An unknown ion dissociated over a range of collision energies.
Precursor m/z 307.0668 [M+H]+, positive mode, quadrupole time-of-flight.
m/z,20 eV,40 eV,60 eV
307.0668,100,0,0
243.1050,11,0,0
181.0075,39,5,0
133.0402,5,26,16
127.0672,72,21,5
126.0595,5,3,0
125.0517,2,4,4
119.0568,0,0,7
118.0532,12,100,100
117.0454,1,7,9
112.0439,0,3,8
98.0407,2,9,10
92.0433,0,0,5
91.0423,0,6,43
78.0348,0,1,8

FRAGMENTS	181.0075 C7H5N2O2S+; 127.0672 C6H8FN2+
FORMULA	C13H11FN4O2S
SMILES	CN(c1ncccc1F)S(=O)(=O)c1c[nH]c2ncccc12
